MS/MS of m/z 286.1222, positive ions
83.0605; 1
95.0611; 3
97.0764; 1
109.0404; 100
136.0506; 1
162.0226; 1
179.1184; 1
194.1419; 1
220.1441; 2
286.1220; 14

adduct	[M+H]+
formula	C12H19N3O3S
fragments	109.0404 C5H5N2O+
smiles	CCCN(C(=O)c1ccnn1C)C1CCS(=O)(=O)C1
instrument	Bruker timsTOF Pro 2
collision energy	stepped 20/40/60 eV
ccs	166.1
